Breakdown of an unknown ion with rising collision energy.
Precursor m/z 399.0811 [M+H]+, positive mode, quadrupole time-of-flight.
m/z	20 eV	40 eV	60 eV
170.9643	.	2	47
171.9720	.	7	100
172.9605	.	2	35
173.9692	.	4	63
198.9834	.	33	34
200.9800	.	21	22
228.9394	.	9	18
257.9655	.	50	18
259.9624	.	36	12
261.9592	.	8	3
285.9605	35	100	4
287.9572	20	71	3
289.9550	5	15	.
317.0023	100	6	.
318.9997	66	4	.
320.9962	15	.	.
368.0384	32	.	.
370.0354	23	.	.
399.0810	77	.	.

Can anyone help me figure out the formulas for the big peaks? 368.0384 C16H16Cl2N3OS+; 317.0023 C11H11Cl2N4OS+; 285.9605 C10H6Cl2N3OS+; 257.9655 C9H6Cl2N3S+; 228.9394 C8H3Cl2N2S+. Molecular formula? C17H20Cl2N4OS. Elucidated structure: CNC(=O)CSc1nnc(-c2ccc(Cl)cc2Cl)n1C1CCCCC1.
